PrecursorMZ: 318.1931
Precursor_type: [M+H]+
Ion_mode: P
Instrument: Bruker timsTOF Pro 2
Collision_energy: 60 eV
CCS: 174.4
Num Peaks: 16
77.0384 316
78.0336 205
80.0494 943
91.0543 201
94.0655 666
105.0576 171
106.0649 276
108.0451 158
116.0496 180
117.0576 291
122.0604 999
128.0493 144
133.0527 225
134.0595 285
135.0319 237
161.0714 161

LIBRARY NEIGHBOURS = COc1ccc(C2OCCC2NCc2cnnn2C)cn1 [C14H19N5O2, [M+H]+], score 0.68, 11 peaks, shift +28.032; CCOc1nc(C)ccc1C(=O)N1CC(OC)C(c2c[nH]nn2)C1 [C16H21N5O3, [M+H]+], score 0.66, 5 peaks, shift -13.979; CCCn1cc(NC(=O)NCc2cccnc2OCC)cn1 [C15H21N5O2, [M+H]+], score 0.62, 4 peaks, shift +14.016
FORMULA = C16H23N5O2
PRECURSOR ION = C16H24N5O2+
FRAGMENTS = 134.0595 C8H8NO+, 133.0527 C6H5N4+, 122.0604 C7H8NO+, 117.0576 C8H7N+, 106.0649 C7H8N+, 94.0655 C6H8N+, 80.0494 C5H6N+, 78.0336 C5H4N+
SMILES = COc1ccc(C2OCCC2NCc2cn(C(C)C)nn2)cn1
